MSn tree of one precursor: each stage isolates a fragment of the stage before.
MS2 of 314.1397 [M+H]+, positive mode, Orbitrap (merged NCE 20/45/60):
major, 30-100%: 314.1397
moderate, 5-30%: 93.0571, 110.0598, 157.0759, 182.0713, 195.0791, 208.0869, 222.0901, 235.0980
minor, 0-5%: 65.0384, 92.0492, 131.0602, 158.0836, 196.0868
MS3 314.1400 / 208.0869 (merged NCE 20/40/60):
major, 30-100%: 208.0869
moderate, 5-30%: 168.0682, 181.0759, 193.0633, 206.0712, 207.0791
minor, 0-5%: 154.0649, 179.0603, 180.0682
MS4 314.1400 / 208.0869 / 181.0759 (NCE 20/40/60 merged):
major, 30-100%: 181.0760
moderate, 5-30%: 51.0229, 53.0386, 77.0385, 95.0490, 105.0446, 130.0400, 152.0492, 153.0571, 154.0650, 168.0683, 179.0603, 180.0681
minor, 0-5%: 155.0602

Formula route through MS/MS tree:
C19H16N5+, minus C6H6N2 gives C13H10N3+, minus CHN gives C12H9N2+
Chemical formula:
C19H15N5
Elucidated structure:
c12ccccc1nc1c(C#N)c(C)cc(NCc3ccccn3)n12
